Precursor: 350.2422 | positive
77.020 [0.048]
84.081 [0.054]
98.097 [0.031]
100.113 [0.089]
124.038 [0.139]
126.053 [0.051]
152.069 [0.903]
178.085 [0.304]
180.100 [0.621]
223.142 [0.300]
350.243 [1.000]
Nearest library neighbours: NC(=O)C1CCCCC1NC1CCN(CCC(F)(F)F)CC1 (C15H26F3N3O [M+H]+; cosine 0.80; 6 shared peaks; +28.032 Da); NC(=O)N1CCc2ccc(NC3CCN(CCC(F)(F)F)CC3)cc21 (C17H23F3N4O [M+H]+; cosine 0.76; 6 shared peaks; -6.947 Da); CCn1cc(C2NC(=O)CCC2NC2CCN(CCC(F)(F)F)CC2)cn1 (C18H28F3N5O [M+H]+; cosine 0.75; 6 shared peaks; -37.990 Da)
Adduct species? [M+H]+
What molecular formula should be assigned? C17H30F3N3O
What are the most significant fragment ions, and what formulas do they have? 223.142 C10H18F3N2+; 180.100 C8H13F3N+; 178.085 C8H11F3N+; 152.069 C6H9F3N+; 126.053 C4H7F3N+; 124.038 C4H5F3N+; 100.113 C6H14N+; 84.081 C5H10N+
Total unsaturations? 3
Structure, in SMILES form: CC(NC1CCN(CCC(F)(F)F)CC1)C(=O)N1CCCCC1C
Which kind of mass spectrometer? Bruker timsTOF Pro 2
CE: 20/40/60 eV combined
Collision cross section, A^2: 179.7
